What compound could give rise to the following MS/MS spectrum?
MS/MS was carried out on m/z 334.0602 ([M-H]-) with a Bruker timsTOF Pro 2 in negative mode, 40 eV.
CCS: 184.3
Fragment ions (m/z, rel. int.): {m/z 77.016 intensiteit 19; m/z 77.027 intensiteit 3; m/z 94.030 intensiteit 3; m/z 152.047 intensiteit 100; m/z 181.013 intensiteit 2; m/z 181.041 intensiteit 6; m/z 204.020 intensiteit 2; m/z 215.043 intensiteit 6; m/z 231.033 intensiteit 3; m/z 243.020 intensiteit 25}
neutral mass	335.0673
precursor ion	C15H13ClN3O4-
fragments	231.033 C12H8ClN2O-; 152.047 C6H6N3O2-
formula	C15H14ClN3O4
rdbe	10
groups	carboxylic acid, amide, methoxy, benzene ring, aryl chloride
smiles	c1(OC)ccc(C(=O)NC(CC(=O)O)c2cccc(Cl)c2)nn1
name	3-(3-chlorophenyl)-3-[(6-methoxypyridazin-3-yl)formamido]propanoic acid
